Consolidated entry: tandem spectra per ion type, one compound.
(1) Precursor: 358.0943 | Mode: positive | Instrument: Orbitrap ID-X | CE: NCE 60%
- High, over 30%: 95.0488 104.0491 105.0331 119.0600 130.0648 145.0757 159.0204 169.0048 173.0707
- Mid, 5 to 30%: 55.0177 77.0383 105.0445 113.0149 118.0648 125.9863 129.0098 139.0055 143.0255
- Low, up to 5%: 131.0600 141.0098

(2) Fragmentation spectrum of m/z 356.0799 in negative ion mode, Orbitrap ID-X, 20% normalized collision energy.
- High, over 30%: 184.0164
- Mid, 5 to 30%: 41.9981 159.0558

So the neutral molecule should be 357.0870 from 358.0943 as [M+H]+, 357.0872 from 356.0799 as [M-H]-.
Q: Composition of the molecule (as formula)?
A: C18H16ClN3O3
Q: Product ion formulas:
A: from the [M-H]- precursor, 184.0164 C8H7ClNO2-, 159.0558 C9H7N2O-, 41.9981 CNO-
Q: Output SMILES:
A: COc1cc(Cl)cc(C(=O)NCCc2nnc(-c3ccccc3)o2)c1
